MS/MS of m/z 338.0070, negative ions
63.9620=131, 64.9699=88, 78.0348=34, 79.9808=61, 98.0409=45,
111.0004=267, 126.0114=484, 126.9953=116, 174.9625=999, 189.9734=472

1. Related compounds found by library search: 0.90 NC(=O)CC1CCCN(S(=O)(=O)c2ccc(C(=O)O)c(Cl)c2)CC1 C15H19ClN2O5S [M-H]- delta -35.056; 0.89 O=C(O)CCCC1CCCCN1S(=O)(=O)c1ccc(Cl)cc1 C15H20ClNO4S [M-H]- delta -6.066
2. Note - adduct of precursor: [M-H]-
3. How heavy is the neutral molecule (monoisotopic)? 339.0144
4. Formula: C12H12ClF2NO4S
5. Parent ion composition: C12H11ClF2NO4S-
6. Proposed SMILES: C1C(NS(=O)(=O)c2ccc(C(=O)O)cc2Cl)CCC1(F)F
7. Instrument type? Orbitrap ID-X
8. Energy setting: 60% (normalized)
